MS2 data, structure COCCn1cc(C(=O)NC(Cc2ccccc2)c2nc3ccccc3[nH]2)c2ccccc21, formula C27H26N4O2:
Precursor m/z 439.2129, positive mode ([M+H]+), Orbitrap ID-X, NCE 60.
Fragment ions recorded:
- dominant: 59.0488 [C3H7O+],202.0861 [C12H12NO2+]
- intermediate: 144.0441 [C9H6NO+],221.1074 [C15H13N2+]
- minor: 170.0599 [C11H8NO+]
